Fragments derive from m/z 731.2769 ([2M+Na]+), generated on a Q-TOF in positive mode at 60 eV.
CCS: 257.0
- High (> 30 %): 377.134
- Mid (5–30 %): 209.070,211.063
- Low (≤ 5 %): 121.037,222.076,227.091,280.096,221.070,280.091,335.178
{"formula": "C17H18N6O3", "fragments": "377.134 C17H18N6NaO3+, 211.063 C11H7N4O+, 121.037 C4H6N2NaO+", "smiles": "Cn1cc(OC2COCC2N(C)C(=O)c2nnc3ccccc3n2)cn1"}
